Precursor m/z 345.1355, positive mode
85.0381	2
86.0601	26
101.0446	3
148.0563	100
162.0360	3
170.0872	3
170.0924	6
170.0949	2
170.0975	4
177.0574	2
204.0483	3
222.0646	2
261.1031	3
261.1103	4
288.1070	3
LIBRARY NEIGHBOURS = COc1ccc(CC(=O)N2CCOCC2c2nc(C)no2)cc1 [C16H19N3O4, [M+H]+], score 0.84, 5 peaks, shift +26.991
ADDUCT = [M+H]+
FORMULA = C17H17FN4O3
FRAGMENTS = 170.0924 C7H12N3O2+, 148.0563 C9H7FN+, 86.0601 C4H8NO+
SMILES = Cc1nnc(C2COCCN2C(=O)Cc2c[nH]c3ccc(F)cc23)o1
INSTRUMENT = Bruker timsTOF Pro 2
COLLISION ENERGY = stepped 20/40/60 eV
CCS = 173.1
